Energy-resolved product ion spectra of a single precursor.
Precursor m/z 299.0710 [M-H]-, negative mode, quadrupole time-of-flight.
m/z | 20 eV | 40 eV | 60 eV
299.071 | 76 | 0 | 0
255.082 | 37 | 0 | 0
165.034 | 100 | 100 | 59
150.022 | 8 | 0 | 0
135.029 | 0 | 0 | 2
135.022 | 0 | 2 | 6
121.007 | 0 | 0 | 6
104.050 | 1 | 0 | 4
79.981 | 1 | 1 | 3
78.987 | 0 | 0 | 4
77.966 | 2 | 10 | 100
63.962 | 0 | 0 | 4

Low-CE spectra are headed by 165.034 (C4H9N2O3S-); high-CE spectra are headed by 77.966 (NO2S-).
{"fragments": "255.082 C11H15N2O3S-, 165.034 C4H9N2O3S-, 77.966 NO2S-", "formula": "C12H16N2O5S", "smiles": "O=C(O)c1ccc(CNS(=O)(=O)N2CCOCC2)cc1"}
